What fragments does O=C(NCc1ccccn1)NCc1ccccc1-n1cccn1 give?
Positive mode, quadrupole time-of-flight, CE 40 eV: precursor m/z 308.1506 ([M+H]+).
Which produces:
(92.0496, 85)
(109.0762, 23)
(117.0573, 6)
(130.0651, 22)
(135.0556, 40)
(156.0678, 3)
(157.0762, 100)
CCS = 169.4
